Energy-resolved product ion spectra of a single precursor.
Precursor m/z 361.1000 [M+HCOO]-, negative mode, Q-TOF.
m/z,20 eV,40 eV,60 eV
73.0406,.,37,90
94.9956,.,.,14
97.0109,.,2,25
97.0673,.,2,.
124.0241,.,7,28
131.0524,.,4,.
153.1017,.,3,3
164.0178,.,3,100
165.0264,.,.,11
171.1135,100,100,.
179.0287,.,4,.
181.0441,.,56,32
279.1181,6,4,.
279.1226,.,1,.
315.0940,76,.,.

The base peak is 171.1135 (C8H15N2O2-) when the collision energy is low and 164.0178 (C8H6NOS-) when it is high.
Fragments: 315.0940 C14H20ClN2O2S-; 181.0441 C8H9N2OS-; 171.1135 C8H15N2O2-; 164.0178 C8H6NOS-; 124.0241 C6H6NS-; 97.0109 C5H5S-; 94.9956 C5H3S-; 73.0406 C2H5N2O-
Formula: C14H21ClN2O2S
Smiles: CC(C)(C)CC(=O)NCC(=O)NCCc1ccc(Cl)s1
